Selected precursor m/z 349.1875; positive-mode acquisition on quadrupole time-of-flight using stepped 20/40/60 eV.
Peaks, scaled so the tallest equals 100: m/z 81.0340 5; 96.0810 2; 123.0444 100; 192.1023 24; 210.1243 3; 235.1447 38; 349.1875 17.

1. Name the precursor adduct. [M+H]+
2. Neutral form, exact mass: 348.1798
3. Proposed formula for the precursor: C17H25N4O4+
4. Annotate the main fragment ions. 235.1447 C13H19N2O2+, 210.1243 C10H16N3O2+, 192.1023 C11H14NO2+, 123.0444 C7H7O2+, 81.0340 C5H5O+
5. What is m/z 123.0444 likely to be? C7H7O2+
6. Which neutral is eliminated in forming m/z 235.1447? C4H6N2O2
7. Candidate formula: C17H24N4O4
8. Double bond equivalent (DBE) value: 8
9. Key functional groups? amide, methoxy, tertiary amine, piperidine, furan
10. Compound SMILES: COCc1nc(CN2CCC(NC(=O)c3cc(C)oc3C)CC2)no1
